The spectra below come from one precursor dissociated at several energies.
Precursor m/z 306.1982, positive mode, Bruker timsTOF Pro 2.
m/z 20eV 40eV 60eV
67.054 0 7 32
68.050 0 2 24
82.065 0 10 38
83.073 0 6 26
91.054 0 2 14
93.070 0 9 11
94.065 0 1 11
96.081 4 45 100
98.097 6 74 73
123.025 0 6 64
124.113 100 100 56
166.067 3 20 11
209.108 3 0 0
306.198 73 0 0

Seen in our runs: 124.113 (C8H14N+) tops the low-energy scan, 96.081 (C6H10N+) tops the high-energy scan.
Anyone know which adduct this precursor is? [M+H]+. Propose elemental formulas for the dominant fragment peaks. 166.067 C9H9FNO+, 124.113 C8H14N+, 123.025 C7H4FO+, 98.097 C6H12N+, 96.081 C6H10N+, 94.065 C6H8N+, 93.070 C7H9+, 91.054 C7H7+. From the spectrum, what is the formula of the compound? C17H24FN3O. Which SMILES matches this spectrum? CN1C2CCC1CC(NCCNC(=O)c1ccccc1F)C2. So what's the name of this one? 2-fluoro-N-[2-({8-methyl-8-azabicyclo[3.2.1]octan-3-yl}amino)ethyl]benzamide.
